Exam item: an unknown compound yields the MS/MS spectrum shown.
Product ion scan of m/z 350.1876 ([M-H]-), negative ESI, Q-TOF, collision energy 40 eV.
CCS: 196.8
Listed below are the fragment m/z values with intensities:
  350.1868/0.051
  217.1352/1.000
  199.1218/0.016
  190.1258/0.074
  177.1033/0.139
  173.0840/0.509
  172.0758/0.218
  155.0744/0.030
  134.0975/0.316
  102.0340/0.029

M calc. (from [M-H]-): 350.1876 + 1.0073 = 351.1949 Da
Mass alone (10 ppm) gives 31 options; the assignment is C21H25N3O2, error +0.6 ppm, RDBE 11.
Which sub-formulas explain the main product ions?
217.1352 C13H17N2O-, loss of C8H7NO
177.1033 C10H13N2O-, loss of C11H11NO
173.0840 C11H11NO-, loss of C10H13N2O
172.0758 C11H10NO-, loss of C10H14N2O
155.0744 C11H9N-, loss of C10H15N2O2
134.0975 C9H12N-, loss of C12H12N2O2
Identification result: rac-4-[(dimethylamino)methyl]-N-[(2R,3S)-6-oxo-2-phenylpiperidin-3-yl]benzamide (C21H25N3O2) with SMILES CN(C)Cc1ccc(C(=O)NC2CCC(=O)NC2c2ccccc2)cc1.
